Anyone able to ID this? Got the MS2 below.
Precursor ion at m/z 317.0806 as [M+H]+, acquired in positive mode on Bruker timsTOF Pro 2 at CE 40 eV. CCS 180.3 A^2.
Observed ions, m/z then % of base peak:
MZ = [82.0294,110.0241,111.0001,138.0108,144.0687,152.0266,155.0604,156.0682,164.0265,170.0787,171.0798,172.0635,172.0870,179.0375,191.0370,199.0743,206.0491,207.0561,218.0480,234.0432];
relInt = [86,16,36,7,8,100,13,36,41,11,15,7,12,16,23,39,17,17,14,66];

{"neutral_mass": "316.0727", "formula": "C15H13ClN4O2", "rdbe": "11", "groups": "amide, benzene ring, pyrazole, aryl chloride", "smiles": "Cc1cc(C(=O)Nc2cnn(-c3cccc(Cl)c3)c2C)on1", "name": "N-[1-(3-chlorophenyl)-5-methyl-1H-pyrazol-4-yl]-3-methyl-1,2-oxazole-5-carboxamide"}
